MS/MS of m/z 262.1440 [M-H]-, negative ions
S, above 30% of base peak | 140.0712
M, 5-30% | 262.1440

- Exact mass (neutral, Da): 263.1521
- Chemical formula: C15H21NO3
- Which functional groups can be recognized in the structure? carboxylic acid, amide, pyrrolidine
- Common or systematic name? 7-[2-(cyclohex-1-en-1-yl)acetyl]-7-azabicyclo[2.2.1]heptane-2-carboxylic acid
- Can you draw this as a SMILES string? O=C(O)C1CC2CCC1N2C(=O)CC1=CCCCC1
- MS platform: Bruker timsTOF Pro 2
- Energy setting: stepped 20/40/60 eV
- Collision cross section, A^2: 173.1
